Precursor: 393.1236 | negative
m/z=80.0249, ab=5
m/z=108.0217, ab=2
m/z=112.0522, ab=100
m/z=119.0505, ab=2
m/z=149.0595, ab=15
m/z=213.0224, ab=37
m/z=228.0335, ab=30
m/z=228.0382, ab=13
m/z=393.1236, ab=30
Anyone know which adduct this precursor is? [M-H]-
Best-fit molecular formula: C17H22N4O5S
Proposed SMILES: COCc1nc2n(n1)CCCC2NS(=O)(=O)c1ccc2c(c1)OCCCO2
Instrument: Bruker timsTOF Pro 2
CE: 40 eV
CCS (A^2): 192.1
